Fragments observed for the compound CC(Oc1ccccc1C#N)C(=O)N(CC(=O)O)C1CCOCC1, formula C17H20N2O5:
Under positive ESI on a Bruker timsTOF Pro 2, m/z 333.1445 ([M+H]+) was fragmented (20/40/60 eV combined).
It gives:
add_peak(85.0652, 160)
add_peak(91.0546, 86)
add_peak(119.0496, 77)
add_peak(120.0451, 141)
add_peak(146.0606, 782)
add_peak(203.0818, 1000)
add_peak(231.0773, 245)
add_peak(249.0874, 133)
